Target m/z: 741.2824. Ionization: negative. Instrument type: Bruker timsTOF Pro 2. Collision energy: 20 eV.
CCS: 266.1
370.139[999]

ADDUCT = [2M-H]-
FORMULA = C17H20F3N3O3
RDBE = 8
